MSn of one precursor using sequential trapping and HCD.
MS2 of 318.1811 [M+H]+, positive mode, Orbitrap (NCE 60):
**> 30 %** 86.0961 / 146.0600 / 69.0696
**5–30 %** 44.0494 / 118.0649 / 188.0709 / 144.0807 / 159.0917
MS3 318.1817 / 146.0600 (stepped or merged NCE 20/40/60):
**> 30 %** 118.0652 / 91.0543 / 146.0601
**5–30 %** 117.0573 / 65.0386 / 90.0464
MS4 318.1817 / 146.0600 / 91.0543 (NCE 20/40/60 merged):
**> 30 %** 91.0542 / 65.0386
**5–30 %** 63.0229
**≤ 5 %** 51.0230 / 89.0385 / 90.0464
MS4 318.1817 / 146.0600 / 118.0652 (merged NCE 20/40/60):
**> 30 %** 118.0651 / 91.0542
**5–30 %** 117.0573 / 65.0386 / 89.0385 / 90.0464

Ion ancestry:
C17H24N3O3+, minus C8H16N2O2 gives C9H8NO+, minus C2HNO gives C7H7+
C17H24N3O3+, minus C8H16N2O2 gives C9H8NO+, minus CO gives C8H8N+
Q: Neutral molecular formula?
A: C17H23N3O3
Q: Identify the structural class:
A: Carboxylic acids and derivatives / Amino acids, peptides, and analogues
Q: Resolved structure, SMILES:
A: CCC(C)C(N)C(=O)NC(Cc1c[nH]c2ccccc12)C(=O)O
Q: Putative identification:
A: isoleucyltryptophan
